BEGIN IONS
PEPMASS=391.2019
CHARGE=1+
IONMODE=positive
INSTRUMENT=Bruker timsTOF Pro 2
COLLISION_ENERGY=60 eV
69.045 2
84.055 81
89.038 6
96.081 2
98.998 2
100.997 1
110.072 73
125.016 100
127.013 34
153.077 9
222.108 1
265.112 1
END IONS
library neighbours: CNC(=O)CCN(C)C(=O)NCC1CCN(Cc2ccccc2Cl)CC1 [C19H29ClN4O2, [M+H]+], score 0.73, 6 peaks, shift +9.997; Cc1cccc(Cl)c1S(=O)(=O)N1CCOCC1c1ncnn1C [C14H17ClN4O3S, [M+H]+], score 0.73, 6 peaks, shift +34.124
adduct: [M+H]+
formula: C19H27ClN6O
smiles: c1nnc(C(C)NC(=O)NCC2CCN(Cc3ccccc3Cl)CC2)n1C
